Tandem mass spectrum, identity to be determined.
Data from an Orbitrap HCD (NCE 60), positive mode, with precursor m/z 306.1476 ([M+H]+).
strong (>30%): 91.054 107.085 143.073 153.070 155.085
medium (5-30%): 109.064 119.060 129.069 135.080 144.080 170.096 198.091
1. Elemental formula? C20H19NO2
2. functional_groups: amide, benzene ring
3. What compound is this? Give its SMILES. Cc1ccc(OC(C)C(=O)Nc2cccc3ccccc23)cc1
